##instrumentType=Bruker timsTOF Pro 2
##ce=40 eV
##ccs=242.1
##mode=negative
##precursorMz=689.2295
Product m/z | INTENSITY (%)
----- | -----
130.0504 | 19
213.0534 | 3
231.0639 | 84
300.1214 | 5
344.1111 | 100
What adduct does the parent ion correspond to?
[2M-H]-
State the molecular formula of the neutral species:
C16H18F3NO4
SMILES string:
CC(CC(=O)N1CCOCC1C(=O)O)c1ccccc1C(F)(F)F
